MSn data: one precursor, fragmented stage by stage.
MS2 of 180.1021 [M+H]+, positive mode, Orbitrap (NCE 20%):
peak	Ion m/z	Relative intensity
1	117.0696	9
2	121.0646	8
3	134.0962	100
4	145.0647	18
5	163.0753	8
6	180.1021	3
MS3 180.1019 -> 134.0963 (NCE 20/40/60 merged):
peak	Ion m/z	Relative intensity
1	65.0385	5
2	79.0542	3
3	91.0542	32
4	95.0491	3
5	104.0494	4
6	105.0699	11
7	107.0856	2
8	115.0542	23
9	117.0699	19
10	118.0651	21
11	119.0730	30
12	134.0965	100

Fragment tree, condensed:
C10H14NO2+ -(CH2O2)-> C9H12N+
Q: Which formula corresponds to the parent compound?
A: C10H13NO2
Q: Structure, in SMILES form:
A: Cc1ccc(CC(N)C(=O)O)cc1
